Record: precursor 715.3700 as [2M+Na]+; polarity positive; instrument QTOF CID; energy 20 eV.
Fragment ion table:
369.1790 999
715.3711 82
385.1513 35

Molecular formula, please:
C19H26N2O4
Top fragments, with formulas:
369.1790 C19H26N2NaO4+
